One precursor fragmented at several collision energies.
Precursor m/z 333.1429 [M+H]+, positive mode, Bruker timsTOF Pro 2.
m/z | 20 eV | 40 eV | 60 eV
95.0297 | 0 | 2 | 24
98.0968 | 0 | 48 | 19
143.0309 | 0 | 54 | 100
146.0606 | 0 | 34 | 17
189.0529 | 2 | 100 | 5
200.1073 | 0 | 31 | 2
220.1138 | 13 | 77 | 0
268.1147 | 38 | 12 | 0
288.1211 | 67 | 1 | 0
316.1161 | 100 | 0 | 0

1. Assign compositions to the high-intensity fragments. 316.1161 C15H17F3NO3+; 288.1211 C14H17F3NO2+; 268.1147 C14H16F2NO2+; 200.1073 C13H14NO+; 189.0529 C9H8F3O+; 146.0606 C9H8NO+; 98.0968 C6H12N+
2. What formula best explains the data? C15H19F3N2O3
3. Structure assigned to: 2,2-dimethyl-3-{2-[2-(trifluoromethyl)phenoxy]propanamido}propanamide
4. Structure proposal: CC(Oc1ccccc1C(F)(F)F)C(=O)NCC(C)(C)C(N)=O
